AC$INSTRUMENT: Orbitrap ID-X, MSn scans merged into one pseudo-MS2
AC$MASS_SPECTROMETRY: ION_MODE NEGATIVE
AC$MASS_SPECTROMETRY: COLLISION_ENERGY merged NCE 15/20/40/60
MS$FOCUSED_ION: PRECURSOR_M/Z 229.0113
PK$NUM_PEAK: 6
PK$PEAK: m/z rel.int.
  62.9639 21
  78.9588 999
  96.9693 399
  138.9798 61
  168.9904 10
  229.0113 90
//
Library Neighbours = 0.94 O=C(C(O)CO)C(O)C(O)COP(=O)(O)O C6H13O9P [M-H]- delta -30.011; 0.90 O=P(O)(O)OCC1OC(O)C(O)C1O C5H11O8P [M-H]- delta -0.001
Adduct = [M-H]-
Formula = C5H11O8P
Fragments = 138.9798 C2H4O5P-, 96.9693 H2O4P-, 78.9588 O3P-
Class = Organic oxygen compounds > Organooxygen compounds > Carbohydrates and carbohydrate conjugates
Np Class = Carbohydrates; Saccharides; Monosaccharides
Name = ribose-5-phosphate
Smiles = O=CC(O)C(O)C(O)COP(=O)(O)O
